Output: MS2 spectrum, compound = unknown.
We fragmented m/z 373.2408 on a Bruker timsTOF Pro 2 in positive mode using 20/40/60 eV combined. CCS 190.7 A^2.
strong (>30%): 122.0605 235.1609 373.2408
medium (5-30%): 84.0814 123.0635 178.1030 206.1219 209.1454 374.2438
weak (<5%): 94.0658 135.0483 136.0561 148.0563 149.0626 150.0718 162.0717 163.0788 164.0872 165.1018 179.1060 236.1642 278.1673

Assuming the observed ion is [M+H]+, M is 373.2408 - 1.0073 = 372.2335 Da.
Exam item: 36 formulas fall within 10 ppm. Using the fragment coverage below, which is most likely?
C18H30F2N4O2 -0.4 ppm, 81%
C19H34FN2O2P -1.8 ppm, 80%
C21H29FN4O +2.6 ppm, 85%
C18H33FN4OS -6.4 ppm, 81%
C16H32N6O2S +7.5 ppm, 81%
C21H29FN4O is favoured by the fragmentation data (+2.6 ppm; RDBE 9).
Formulas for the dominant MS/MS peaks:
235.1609 C14H20FN2+, loss of C7H10N2O
209.1454 C12H18FN2+, loss of C9H12N2O
206.1219 C12H15FN2+, loss of C9H15N2O
178.1030 C11H13FN+, loss of C10H17N3O
162.0717 C10H9FN+, loss of C11H21N3O
122.0605 C7H8NO+, loss of C14H22FN3
84.0814 C5H10N+, loss of C16H20FN3O
Match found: C21H29FN4O / N(C(=O)c1ccn(C)c1C)C(C)c1cc(F)ccc1N1CCN(CC)CC1
